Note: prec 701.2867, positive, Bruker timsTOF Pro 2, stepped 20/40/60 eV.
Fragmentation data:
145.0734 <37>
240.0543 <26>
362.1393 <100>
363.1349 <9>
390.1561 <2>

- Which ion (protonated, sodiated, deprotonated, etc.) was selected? [2M+Na]+
- Molecular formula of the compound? C18H18FN5O
- Product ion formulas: 362.1393 C18H18FN5NaO+; 240.0543 C11H8FN3NaO+; 145.0734 C7H10N2Na+
- Structural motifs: urea; benzene ring; pyridine; pyrazole; aryl fluoride
- Assigned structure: O=C(NCCc1ccccn1)Nc1ccnn1Cc1ccc(F)cc1
